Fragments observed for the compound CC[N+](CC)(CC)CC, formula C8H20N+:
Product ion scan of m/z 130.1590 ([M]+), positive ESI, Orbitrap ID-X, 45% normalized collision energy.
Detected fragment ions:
BEGIN PEAKS
• 58.0651=2
• 86.0963=100
• 100.1121=9
• 130.1592=10
END PEAKS
